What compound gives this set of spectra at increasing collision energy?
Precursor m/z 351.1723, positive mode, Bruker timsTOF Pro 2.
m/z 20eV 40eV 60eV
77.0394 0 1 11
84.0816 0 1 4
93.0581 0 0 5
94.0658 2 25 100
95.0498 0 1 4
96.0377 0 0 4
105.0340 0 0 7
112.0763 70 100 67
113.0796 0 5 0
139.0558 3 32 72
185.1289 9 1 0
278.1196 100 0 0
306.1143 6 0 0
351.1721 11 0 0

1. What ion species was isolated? [M+H]+
2. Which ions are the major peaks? 278.1196 C15H17FNO3+; 139.0558 C8H8FO+; 112.0763 C6H10NO+
3. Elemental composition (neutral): C18H23FN2O4
4. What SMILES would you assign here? COc1ccc(CC(=O)N2C(C(=O)N(C)C)CC3OCCC32)cc1F
